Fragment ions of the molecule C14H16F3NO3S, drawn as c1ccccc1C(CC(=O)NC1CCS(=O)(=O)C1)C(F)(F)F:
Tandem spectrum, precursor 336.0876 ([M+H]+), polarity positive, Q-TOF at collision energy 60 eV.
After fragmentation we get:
Peak m/z  int       Annotation
=============================
83.029    0.051
103.054   0.023     C8H7+
109.045   1.000
123.062   0.026
127.036   0.034
133.046   0.126
136.042   0.025     C4H10NO2S+
153.051   0.033     C9H7F2+
Collision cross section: 169.1
